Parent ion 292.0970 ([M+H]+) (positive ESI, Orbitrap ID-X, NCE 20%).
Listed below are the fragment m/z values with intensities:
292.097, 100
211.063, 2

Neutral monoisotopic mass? 291.0895
Formula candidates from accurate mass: C18H13NO3 (+0.6 ppm), C11H13N7OS (-1.7 ppm), C10H17N3O5S (+2.9 ppm), C8H19FNO7P (+4.8 ppm); 20 CHNOPSFCl formulas within 5 ppm
Formula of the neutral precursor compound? C18H13NO3
In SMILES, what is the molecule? O=C(O)c1c2c(nc3ccccc13)C(=Cc1ccco1)CC2
